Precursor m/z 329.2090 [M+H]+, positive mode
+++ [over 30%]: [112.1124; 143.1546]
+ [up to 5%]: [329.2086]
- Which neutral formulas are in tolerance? C17H24N6O (+1.7 ppm), C16H29ClN4O (-3.9 ppm), C13H30ClFN4O2 (-7.3 ppm), C19H33ClS (+7.8 ppm); 26 CHNOPSFCl formulas within 10 ppm
- Assigned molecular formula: C17H24N6O
- Putative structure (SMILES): N(C)(C(=O)Nc1cnn(-c2ccccc2)n1)C1CCN(C)CC1C
- Which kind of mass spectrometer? Bruker timsTOF Pro 2
- Collision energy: 20 eV
- CCS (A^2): 187.5
